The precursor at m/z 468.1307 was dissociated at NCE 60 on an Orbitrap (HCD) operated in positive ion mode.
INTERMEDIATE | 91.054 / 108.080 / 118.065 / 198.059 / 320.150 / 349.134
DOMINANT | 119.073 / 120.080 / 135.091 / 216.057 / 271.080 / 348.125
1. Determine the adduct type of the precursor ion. [M+H]+
2. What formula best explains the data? C20H20F3N5O3S
3. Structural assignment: CN(c1cccc(CNc2nc(Nc3ccc(O)cc3)ncc2C(F)(F)F)c1)S(C)(=O)=O
